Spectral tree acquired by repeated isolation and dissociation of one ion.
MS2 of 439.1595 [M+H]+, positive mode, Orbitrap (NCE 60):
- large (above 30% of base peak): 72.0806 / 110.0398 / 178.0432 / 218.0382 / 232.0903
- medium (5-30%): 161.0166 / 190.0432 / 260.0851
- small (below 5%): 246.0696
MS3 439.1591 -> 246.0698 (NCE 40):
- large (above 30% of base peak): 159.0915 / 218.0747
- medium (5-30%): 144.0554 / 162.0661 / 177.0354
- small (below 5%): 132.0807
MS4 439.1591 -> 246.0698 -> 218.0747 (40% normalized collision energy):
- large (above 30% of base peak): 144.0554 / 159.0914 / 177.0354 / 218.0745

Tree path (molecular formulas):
C23H24FN4O2S+ -(C11H12FNO)-> C12H12N3OS+ -(CO)-> C11H12N3S+
FORMULA: C23H23FN4O2S
SMILES: CCC(SC1=Nc2ccccc2C2=NC(C(C)C)C(=O)N12)C(=O)Nc1ccc(F)cc1
